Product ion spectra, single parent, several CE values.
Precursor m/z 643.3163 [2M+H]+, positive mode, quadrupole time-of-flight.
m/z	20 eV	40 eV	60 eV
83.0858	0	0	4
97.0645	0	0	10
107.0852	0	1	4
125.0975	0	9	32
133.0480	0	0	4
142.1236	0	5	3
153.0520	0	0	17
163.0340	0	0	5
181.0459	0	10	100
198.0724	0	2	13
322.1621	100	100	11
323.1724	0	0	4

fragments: 198.0724 C10H10F2NO+; 181.0459 C10H7F2O+; 125.0975 C8H13O+; 97.0645 C6H9O+
formula: C18H21F2NO2
smiles: CC1(C)C(NC(=O)C2CC2c2cccc(F)c2F)C2CCOC21
